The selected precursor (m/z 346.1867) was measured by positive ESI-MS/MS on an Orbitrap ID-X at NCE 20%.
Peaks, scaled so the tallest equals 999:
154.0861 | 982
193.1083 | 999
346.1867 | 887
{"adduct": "[M+H]+", "formula": "C17H23N5O3", "smiles": "Cc1nc(N(C)C)nc(C)c1NC(=O)Nc1cc(OC)cc(OC)c1"}
